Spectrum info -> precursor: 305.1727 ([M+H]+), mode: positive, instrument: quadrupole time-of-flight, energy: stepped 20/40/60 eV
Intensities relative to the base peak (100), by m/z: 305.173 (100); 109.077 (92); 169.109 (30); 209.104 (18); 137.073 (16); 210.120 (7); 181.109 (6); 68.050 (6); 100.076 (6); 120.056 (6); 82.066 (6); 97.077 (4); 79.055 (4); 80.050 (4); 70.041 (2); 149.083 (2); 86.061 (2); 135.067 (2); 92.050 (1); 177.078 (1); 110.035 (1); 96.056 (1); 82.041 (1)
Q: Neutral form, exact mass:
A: 304.1648
Q: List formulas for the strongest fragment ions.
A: 209.104 C9H13N4O2+; 169.109 C7H13N4O+; 109.077 C6H9N2+
Q: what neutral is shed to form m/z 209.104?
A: C5H8N2
Q: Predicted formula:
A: C14H20N6O2
Q: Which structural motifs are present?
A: amide, methoxy, pyrrolidine, pyrazole
Q: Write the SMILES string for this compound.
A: [nH]1ncnc1C1CC(OC)CN1C(=O)Cn1nc(C)cc1C
